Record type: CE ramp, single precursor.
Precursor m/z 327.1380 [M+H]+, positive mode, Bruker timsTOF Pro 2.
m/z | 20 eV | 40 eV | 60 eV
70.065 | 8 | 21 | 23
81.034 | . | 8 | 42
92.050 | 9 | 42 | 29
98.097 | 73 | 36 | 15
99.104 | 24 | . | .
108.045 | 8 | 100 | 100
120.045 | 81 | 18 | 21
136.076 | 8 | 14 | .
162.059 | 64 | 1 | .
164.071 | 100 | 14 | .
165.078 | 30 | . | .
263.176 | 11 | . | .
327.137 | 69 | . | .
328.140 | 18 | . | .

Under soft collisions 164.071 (C9H10NO2+) leads; under hard collisions 108.045 (C6H6NO+) leads.
- Dominant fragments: 164.071 C9H10NO2+, 162.059 C6H12NO2S+, 136.076 C8H10NO+, 120.045 C7H6NO+, 108.045 C6H6NO+, 98.097 C6H12N+, 92.050 C6H6N+, 70.065 C4H8N+
- What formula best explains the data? C15H22N2O4S
- Best-matching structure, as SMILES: CCOC(=O)c1ccc(NS(=O)(=O)N2CCCCCC2)cc1
